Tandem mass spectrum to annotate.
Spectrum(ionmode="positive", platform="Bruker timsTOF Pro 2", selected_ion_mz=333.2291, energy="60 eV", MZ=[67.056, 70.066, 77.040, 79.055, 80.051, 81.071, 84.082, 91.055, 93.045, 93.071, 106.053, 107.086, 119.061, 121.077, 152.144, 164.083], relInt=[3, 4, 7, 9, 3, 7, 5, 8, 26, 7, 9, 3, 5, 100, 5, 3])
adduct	[M+H]+
formula	C18H28N4O2
groups	alcohol, urea, piperidine
smiles	Cc1nccnc1CCNC(=O)N1CCC(O)C(C2CCCC2)C1
name	rac-(3R,4R)-3-cyclopentyl-4-hydroxy-N-[2-(3-methylpyrazin-2-yl)ethyl]piperidine-1-carboxamide
